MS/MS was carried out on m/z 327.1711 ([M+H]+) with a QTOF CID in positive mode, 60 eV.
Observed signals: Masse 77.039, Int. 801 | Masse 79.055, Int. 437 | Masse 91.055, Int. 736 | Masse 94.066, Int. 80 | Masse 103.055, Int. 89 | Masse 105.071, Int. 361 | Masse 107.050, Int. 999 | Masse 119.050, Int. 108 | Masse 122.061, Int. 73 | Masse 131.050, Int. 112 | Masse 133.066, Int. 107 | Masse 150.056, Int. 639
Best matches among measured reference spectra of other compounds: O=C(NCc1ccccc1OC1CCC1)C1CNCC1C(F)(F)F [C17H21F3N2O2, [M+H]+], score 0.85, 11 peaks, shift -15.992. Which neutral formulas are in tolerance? C19H22N2O3 (+2.4 ppm), C19H22F4 (-5.9 ppm), C14H20F2N6O (-8.7 ppm); 40 CHNOPSFCl formulas within 10 ppm. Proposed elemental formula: C19H22N2O3. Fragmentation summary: 150.056 C8H8NO2+; 107.050 C7H7O+; 91.055 C7H7+; 79.055 C6H7+; 77.039 C6H5+. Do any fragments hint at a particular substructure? 91.055 = benzyl/tropylium, 77.039 = phenyl. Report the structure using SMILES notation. O=C(NCc1ccccc1OCC1CC1)c1noc2c1CCCC2. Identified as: N-{[2-(cyclopropylmethoxy)phenyl]methyl}-4,5,6,7-tetrahydro-1,2-benzoxazole-3-carboxamide.
